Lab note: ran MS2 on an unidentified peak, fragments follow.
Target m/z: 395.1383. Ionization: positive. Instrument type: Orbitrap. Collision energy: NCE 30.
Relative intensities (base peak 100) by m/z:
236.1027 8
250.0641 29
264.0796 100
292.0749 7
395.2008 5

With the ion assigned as [M+H]+, the free molecule has mass 395.1383 - 1.0073 = 394.1310.
formula_candidates=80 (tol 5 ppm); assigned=C17H22N4O5S; error=-0.2 ppm; rdbe=9
Interpretation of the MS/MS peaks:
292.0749 C13H14N3O3S+, loss of C4H9NO2
264.0796 C12H14N3O2S+, loss of C5H9NO3
250.0641 C11H12N3O2S+, loss of C6H11NO3
Fragment-to-structure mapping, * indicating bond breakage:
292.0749 *C(=O)CSc1c(CC)cnc2c1c(=O)n(C)c(=O)n2C
264.0796 *CSc1c(CC)cnc2c1c(=O)n(C)c(=O)n2C
250.0641 *Sc1c(CC)cnc2c1c(=O)n(C)c(=O)n2C
Record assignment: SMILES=CCOC(=O)CNC(=O)CSc1c(CC)cnc2c1c(=O)n(C)c(=O)n2C; formula=C17H22N4O5S
